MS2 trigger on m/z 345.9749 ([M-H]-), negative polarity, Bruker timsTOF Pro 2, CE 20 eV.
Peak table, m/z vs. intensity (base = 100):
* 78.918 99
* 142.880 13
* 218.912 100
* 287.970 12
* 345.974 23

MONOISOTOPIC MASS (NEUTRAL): 346.9827. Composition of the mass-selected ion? C12H13BrNO4S-. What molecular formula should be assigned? C12H14BrNO4S. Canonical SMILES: O=C(O)CN(CC1CC1)S(=O)(=O)c1ccccc1Br.
